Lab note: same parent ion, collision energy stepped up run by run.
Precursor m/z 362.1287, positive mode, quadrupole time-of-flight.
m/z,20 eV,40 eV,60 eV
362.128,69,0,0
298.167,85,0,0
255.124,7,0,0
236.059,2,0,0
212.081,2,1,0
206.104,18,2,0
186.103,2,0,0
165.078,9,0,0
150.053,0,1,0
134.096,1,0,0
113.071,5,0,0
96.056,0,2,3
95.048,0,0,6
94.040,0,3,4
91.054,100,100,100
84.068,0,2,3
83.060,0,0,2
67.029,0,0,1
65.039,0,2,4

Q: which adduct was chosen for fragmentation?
[M+H]+
Top-ranked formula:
C16H19N5O3S
Annotated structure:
O=S(=O)(Cc1ccccc1)N1CCN(C(=O)c2nccnc2N)CC1
